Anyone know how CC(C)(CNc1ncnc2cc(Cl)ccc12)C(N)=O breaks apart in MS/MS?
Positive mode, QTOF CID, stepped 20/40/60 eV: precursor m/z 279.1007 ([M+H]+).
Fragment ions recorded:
192.033: 100 (C9H7ClN3+)
279.101: 71 (C13H16ClN4O+)
234.080: 49 (C12H13ClN3+)
262.074: 22 (C13H13ClN3O+)
165.022: 19 (C8H6ClN2+)
193.045: 17
157.064: 13
163.006: 11 (C8H4ClN2+)
180.033: 10 (C8H7ClN3+)
138.011: 5
179.037: 5
130.053: 5 (C8H6N2+)
111.000: 4
207.068: 3
135.995: 3
137.003: 3
Ion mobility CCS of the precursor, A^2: 162.9
